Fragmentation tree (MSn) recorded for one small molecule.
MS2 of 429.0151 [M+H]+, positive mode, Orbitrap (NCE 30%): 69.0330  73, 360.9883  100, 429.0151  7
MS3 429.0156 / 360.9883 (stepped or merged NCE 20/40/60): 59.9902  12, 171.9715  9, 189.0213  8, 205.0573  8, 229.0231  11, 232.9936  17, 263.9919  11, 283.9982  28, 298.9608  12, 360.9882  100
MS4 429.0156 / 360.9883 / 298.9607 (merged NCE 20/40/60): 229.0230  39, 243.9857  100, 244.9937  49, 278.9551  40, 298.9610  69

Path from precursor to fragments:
C17H13Cl2F2N4OS+, minus C4H4O gives C13H9Cl2F2N4S+
Formula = C17H12Cl2F2N4OS
Smiles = O=C(Nc1ncc(-c2cc(C(F)F)nn2-c2c(Cl)cccc2Cl)s1)C1CC1
Name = BMS-3
